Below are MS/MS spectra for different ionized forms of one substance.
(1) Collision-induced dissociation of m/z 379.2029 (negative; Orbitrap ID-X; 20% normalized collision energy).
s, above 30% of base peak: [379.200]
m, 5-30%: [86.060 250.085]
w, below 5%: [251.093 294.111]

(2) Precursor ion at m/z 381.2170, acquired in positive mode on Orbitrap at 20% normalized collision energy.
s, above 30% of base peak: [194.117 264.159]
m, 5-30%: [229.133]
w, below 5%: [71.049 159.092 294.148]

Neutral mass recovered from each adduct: 380.2102 from 379.2029 as [M-H]-; 380.2097 from 381.2170 as [M+H]+.
formula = C23H28N2O3
fragments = from the [M+H]+ precursor, 264.159 C15H22NO3+; 229.133 C14H17N2O+; 194.117 C11H16NO2+; 159.092 C10H11N2+
smiles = CCOc1ccc(C(CNC(=O)C(C)C)c2c[nH]c3ccccc23)cc1OC
